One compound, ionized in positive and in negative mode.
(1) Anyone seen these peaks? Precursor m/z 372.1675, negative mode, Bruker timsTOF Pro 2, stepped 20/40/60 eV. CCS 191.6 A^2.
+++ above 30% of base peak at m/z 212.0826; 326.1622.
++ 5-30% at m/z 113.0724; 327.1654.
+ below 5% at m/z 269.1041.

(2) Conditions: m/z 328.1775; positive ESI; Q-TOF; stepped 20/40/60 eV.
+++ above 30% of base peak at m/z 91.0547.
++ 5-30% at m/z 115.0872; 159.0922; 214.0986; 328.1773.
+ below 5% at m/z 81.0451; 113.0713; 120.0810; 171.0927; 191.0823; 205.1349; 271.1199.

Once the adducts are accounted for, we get 327.1693 from 372.1675 as [M+HCOO]-; 327.1702 from 328.1775 as [M+H]+.
Q: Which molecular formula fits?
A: C17H21N5O2
Q: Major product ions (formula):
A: from the [M+H]+ precursor, 214.0986 C12H12N3O+; 171.0927 C11H11N2+; 159.0922 C10H11N2+; 115.0872 C5H11N2O+; 91.0547 C7H7+
Q: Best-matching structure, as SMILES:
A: c1cc(Cn2ccnc2)ccc1CNC(=O)N1CC(=O)N(CC)C1
